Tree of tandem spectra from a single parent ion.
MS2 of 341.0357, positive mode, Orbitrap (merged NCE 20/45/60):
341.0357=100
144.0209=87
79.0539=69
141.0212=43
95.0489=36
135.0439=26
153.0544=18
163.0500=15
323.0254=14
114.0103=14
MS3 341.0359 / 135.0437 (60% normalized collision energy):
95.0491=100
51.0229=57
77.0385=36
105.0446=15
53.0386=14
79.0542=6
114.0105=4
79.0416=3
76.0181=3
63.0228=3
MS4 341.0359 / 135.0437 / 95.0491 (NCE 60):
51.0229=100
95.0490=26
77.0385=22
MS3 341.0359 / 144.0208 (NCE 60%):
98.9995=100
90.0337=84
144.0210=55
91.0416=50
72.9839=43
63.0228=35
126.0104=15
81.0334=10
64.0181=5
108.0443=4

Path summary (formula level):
C14H14ClN2O4S+, minus C6H7ClN2O2S gives C8H7O2+, minus C2O gives C6H7O+
Adduct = [M+H]+
Formula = C14H13ClN2O4S
Smiles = Cc1cc(S(=O)(=O)NCc2cc(Cl)ccn2)ccc1C(=O)O
